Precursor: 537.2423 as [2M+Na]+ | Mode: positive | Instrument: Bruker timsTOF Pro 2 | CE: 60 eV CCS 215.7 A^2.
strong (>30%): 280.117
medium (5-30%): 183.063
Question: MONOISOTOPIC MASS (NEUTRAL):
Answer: 257.1263
Question: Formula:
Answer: C12H19NO5
Question: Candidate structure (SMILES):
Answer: O=C(O)C1CCCN1C(=O)COCC1CCCO1
